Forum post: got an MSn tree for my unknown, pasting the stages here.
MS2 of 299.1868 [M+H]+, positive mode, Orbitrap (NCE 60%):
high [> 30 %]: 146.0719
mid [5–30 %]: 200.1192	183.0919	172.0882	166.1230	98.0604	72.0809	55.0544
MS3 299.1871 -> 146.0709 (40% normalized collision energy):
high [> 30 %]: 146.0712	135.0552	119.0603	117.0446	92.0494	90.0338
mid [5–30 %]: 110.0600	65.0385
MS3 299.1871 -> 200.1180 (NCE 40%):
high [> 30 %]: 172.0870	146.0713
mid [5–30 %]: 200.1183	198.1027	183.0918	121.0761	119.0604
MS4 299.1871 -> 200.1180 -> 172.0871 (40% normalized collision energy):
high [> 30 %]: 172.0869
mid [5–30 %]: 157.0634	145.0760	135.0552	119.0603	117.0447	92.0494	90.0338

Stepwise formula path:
C17H23N4O+ -(C9H15NO)-> C8H8N3+
C17H23N4O+ -(C5H9NO)-> C12H14N3+ -(C2H4)-> C10H10N3+
Q: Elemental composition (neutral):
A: C17H22N4O
Q: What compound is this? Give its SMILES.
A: Cc1ccc(C#N)c(N2CCC(C(=O)N3CCCC3)CC2)n1
